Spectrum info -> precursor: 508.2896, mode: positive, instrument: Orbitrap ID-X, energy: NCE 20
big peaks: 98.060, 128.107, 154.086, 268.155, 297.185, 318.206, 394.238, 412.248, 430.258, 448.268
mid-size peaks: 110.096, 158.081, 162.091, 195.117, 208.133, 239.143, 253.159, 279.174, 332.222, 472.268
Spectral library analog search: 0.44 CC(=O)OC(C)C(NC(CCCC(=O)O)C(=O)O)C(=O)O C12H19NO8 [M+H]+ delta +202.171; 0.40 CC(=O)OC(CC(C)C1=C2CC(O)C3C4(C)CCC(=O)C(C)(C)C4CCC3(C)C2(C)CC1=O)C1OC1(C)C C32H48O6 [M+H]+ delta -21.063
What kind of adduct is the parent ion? [M+H]+
So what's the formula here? C27H41NO8
Precursor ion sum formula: C27H42NO8+
Major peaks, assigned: 430.258 C25H36NO5+; 412.248 C25H34NO4+; 154.086 C8H12NO2+
Biosynthetic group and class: Fatty acids / Fatty amides / N-acyl amines
Functional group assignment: ester, amide, alcohol, epoxide
Candidate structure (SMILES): CC(=O)OC(C)C=CC(=O)NC1CC(C)C(CC=C(C)C=CC2OC(C)(O)CC3(CO3)C2O)OC1C
Has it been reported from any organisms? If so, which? Burkholderia thailandensis
